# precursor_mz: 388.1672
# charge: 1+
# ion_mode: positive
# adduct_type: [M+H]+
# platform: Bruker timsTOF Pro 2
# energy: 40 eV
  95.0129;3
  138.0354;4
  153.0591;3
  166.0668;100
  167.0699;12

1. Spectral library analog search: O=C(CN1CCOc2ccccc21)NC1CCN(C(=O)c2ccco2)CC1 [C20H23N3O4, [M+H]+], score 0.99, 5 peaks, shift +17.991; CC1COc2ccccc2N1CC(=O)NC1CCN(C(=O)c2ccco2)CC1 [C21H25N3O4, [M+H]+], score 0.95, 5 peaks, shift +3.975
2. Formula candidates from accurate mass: C20H22FN3O4 (+1.3 ppm), C14H24F3N3O6 (-4.6 ppm), C10H26ClN9O3S (+8.1 ppm), C19H30ClNO3S (-9.2 ppm); 98 CHNOPSFCl formulas within 10 ppm
3. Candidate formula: C20H22FN3O4
4. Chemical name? 2-(7-fluoro-3,4-dihydro-2H-1,4-benzoxazin-4-yl)-N-[1-(furan-2-carbonyl)piperidin-4-yl]acetamide
5. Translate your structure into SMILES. o1cccc1C(=O)N1CCC(NC(=O)CN2CCOc3cc(F)ccc32)CC1
